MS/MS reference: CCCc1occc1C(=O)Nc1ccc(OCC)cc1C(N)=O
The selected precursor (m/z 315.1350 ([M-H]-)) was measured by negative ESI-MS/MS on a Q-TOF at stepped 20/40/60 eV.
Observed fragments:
strong (>30%): 286.0962 [C15H14N2O4-] 297.1252 [C17H17N2O3-] 315.1353 [C17H19N2O4-]
medium (5-30%): 132.0335 [C7H4N2O-] 150.0443 [C7H6N2O2-] 268.0861 [C15H12N2O3-] 269.0936 [C15H13N2O3-]
